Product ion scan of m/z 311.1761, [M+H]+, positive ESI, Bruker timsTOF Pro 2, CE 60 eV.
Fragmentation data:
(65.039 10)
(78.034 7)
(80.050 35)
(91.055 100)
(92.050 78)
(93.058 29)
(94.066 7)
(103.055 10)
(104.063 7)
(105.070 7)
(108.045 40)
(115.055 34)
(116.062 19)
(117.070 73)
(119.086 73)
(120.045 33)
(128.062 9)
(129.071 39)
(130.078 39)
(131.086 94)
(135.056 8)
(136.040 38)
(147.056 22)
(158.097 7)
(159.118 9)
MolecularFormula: C19H22N2O2
Structure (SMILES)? CCc1ccc(C2CCN(Cc3ncccc3C(=O)O)C2)cc1
Library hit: 2-{[3-(4-ethylphenyl)pyrrolidin-1-yl]methyl}pyridine-3-carboxylic acid
